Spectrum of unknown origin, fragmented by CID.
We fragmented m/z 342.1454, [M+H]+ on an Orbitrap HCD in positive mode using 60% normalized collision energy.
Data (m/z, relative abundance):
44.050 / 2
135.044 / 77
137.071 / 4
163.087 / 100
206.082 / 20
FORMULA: C18H19N3O4
SMILES: O=C(Cc1ccc2c(c1)OCO2)NCCn1nc2c(cc1=O)CCC2
